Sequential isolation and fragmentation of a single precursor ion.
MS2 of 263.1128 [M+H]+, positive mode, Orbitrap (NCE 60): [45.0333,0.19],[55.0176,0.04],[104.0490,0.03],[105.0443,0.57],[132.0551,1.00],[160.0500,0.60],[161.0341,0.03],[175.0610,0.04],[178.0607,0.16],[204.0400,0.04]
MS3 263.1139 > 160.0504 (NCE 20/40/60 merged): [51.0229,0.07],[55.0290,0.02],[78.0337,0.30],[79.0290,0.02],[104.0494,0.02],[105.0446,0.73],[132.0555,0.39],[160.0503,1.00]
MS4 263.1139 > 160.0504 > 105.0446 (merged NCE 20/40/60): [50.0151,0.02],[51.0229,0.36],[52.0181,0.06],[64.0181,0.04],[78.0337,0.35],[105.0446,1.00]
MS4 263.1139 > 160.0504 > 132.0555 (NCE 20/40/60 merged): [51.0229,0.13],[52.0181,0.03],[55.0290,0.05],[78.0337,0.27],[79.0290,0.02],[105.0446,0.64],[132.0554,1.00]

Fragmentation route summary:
C12H15N4O3+ -(C4H9NO2)-> C8H6N3O+ -(C2HNO)-> C6H5N2+
C12H15N4O3+ -(C4H9NO2)-> C8H6N3O+ -(CO)-> C7H6N3+
formula	C12H14N4O3
smiles	COCCC(=O)Nc1ccc2[nH]nc(C(N)=O)c2c1
